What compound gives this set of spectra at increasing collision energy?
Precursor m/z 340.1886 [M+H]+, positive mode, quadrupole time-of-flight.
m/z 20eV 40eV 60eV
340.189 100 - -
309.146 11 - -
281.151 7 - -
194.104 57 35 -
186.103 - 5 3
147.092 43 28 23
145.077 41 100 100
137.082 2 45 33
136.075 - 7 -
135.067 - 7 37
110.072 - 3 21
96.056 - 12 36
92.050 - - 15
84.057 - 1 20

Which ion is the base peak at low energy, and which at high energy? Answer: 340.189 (C17H22N7O+) and 145.077 (C9H9N2+), respectively.
{"fragments": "309.146 C16H17N6O+, 194.104 C8H12N5O+, 147.092 C9H11N2+, 145.077 C9H9N2+, 137.082 C6H9N4+, 135.067 C6H7N4+, 110.072 C5H8N3+, 96.056 C4H6N3+", "formula": "C17H21N7O", "smiles": "c12ccccc1nc(CN1Cc3nnc(C)n3CC1C(=O)NC)n2C"}
